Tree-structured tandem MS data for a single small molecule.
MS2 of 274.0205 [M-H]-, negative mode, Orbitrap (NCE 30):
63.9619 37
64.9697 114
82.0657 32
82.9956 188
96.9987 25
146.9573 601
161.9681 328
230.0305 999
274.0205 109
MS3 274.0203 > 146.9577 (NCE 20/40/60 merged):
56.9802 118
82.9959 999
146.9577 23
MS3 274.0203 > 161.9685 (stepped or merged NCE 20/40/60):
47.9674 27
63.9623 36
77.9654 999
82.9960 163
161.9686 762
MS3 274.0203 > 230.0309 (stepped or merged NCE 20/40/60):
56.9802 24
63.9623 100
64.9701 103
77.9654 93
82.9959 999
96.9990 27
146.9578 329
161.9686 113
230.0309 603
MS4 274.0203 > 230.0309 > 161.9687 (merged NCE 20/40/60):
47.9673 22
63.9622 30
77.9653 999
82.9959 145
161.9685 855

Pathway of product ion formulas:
C10H12NO4S2- -(C6H9NO2)-> C4H3O2S2-
C10H12NO4S2- -(C6H8O2)-> C4H4NO2S2-
C10H12NO4S2- -(CO2)-> C9H12NO2S2- -(C5H8)-> C4H4NO2S2-
Question: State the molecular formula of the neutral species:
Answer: C10H13NO4S2
Question: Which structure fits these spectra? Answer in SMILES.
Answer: O=C(O)C1CCN(S(=O)(=O)c2cccs2)CC1
